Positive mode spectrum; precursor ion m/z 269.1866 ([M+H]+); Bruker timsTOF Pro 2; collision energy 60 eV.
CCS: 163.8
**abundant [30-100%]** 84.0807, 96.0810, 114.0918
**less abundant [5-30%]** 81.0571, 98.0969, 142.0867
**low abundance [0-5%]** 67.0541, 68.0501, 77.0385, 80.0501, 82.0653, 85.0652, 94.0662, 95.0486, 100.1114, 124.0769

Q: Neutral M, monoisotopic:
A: 268.1787
Q: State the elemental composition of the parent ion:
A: C14H25N2O3+
Q: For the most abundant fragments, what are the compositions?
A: 114.0918 C6H12NO+, 96.0810 C6H10N+, 84.0807 C5H10N+
Q: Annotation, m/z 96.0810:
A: C6H10N+
Q: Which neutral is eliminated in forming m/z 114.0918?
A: C8H13NO2
Q: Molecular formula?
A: C14H24N2O3
Q: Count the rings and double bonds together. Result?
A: 4
Q: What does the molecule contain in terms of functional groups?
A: carboxylic acid, amide, tertiary amine, pyrrolidine
Q: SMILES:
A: CC1(C(=O)O)CCCN1CC(=O)N1CCCCCC1
